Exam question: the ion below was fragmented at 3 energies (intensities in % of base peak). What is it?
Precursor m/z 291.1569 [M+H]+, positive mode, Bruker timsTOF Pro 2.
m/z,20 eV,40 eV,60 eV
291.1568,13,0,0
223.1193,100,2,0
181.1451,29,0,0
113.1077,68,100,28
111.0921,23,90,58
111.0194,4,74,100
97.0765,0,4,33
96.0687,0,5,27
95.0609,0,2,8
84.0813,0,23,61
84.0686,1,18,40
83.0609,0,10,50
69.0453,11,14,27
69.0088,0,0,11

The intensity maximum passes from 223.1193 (C10H15N4O2+) at low energy to 111.0194 (C4H3N2O2+) at high energy.
Question: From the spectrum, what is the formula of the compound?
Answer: C13H18N6O2
Question: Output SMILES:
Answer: CCN1CCN(C(=O)Nc2ccon2)CC1c1ncc[nH]1
